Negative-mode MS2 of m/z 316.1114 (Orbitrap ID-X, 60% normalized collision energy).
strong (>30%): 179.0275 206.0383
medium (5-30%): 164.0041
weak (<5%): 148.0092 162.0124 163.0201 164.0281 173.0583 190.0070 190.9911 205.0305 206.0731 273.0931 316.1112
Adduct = [M-H]-
Neutral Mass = 317.1198
Precursor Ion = C16H18N3O2S-
Fragments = 206.0383 C9H8N3OS-, 179.0275 C8H7N2OS-
Formula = C16H19N3O2S
Rdbe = 9
Groups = amide; benzene ring; thiazole
Smiles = CC(=O)Nc1ccc2nc(NC(=O)C3CCCCC3)sc2c1
